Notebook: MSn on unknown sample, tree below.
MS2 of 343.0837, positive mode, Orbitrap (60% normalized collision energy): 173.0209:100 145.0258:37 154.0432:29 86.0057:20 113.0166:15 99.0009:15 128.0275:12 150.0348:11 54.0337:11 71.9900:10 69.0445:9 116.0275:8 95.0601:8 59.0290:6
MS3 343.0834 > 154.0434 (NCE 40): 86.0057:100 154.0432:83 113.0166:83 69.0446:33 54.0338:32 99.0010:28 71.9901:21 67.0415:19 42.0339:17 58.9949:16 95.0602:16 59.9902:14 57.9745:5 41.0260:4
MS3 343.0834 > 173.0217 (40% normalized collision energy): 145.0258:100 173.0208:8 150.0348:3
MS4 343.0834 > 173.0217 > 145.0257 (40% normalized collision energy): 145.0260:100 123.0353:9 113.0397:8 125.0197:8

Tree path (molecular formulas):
C14H14F3N4OS+ -(C8H6F3NO)-> C6H8N3S+
C14H14F3N4OS+ -(C6H10N4S)-> C8H4F3O+ -(CO)-> C7H4F3+
Adduct:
[M+H]+
Anyone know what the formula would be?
C14H13F3N4OS
2D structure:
Cc1nnc(N2CC(NC(=O)c3ccccc3C(F)(F)F)C2)s1
What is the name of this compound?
N-[1-(5-Methyl-1,3,4-thiadiazol-2-yl)azetidin-3-yl]-2-(trifluoromethyl)benzamide
